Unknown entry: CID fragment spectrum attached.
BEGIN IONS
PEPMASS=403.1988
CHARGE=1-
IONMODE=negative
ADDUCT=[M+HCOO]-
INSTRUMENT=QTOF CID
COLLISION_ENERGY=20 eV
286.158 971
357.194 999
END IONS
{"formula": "C19H26N4O3", "groups": "amide; urea; benzene ring; pyrrolidine", "smiles": "CCNC(=O)N1CCC(NC(=O)C2CCCN2C(=O)c2ccccc2)C1", "name": "3-(1-benzoylpyrrolidine-2-amido)-N-ethylpyrrolidine-1-carboxamide"}
